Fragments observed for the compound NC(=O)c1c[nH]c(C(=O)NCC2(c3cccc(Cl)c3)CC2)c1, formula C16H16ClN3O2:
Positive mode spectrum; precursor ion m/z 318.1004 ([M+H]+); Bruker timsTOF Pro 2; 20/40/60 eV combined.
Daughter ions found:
# m/e, norm. int. (%), ion
318.101, 100, C16H17ClN3O2+
120.008, 87, C6H2NO2+
137.035, 82, C6H5N2O2+
94.029, 68, C5H4NO+
182.074, 54, C10H13ClN+
165.047, 50, C10H10Cl+
130.078, 36, C10H10+
111.056, 30, C5H7N2O+
137.016, 19, C8H6Cl+
129.071, 18, C10H9+
125.015, 15, C7H6Cl+
128.062, 12, C10H8+
68.050, 11, C4H6N+
102.047, 9, C8H6+
154.062, 9, 
66.035, 6, C4H4N+
115.054, 6, C9H7+
101.039, 5, C8H5+
140.027, 3, 
127.055, 3, C10H7+
CCS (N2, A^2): 173.6
